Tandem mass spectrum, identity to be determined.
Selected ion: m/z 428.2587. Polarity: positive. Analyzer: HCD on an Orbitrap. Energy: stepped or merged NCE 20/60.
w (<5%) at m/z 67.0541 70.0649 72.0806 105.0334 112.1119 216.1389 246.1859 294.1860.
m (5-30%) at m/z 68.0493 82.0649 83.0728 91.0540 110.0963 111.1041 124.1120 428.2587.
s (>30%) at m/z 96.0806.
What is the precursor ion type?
[M]+
What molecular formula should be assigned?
C29H34NO2+
Structural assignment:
OC(c1ccccc1)(c1ccccc1)C12CC[N+](CCOCc3ccccc3)(CC1)CC2
Compound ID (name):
Umeclidinium
